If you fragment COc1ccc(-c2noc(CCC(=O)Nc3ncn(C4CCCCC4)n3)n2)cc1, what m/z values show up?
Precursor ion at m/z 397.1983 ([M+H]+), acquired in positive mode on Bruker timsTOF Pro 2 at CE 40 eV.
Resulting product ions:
167.057	100
139.062	95	C5H7N4O+
203.082	36	C11H11N2O2+
121.051	19	C5H5N4+
221.141	10	C11H17N4O+
85.051	9	C2H5N4+
160.076	6
175.088	5	C10H11N2O+
149.072	4	C8H9N2O+
186.057	4	C11H8NO2+
97.051	3	C3H5N4+
111.030	3	C3H3N4O+
188.058	3
149.047	2	C6H5N4O+
Collision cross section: 198.3
